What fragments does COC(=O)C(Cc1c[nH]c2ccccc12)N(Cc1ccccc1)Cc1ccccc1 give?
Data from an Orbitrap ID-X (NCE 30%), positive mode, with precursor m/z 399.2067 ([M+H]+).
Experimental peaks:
TALL (over 30%): 91.0542 [C7H7+] 160.0759 [C10H10NO+] 198.1280 [C14H16N+] 202.0866 [C12H12NO2+] 268.1338 [C17H18NO2+]
MEDIUM (5 to 30%): 130.0653 [C9H8N+] 181.1015 [C14H13+] 222.1283 [C16H16N+]
